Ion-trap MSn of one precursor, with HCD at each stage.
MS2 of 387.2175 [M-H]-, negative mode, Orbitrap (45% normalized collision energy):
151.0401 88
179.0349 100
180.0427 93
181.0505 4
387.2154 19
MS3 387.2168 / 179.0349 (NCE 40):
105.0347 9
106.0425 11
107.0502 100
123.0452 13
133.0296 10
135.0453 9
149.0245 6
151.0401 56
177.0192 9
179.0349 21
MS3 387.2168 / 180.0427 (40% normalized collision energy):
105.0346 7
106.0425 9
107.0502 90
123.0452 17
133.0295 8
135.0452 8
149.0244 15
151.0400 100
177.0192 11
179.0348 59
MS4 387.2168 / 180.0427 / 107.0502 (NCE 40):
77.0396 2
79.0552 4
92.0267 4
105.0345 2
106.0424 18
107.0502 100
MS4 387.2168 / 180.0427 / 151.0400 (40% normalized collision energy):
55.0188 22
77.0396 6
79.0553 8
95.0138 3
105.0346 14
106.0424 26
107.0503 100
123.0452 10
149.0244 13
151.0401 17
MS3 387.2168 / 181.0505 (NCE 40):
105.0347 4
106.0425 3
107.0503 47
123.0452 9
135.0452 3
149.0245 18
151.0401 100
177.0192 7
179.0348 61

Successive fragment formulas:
C23H31O5-, minus C14H24O gives C9H7O4-
C23H31O5-, minus C14H23O gives C9H8O4-, minus C2HO3 gives C7H7O-
C23H31O5-, minus C14H23O gives C9H8O4-, minus CHO gives C8H7O3-
C23H31O5-, minus C14H22O gives C9H9O4-
- Empirical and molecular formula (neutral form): C23H32O5
- SMILES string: CC1CCC2C(=CCC(O)C2(C)C)C1(C)Cc1c(O)cc(CO)c(C=O)c1O
- What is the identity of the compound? Myrothecisin D
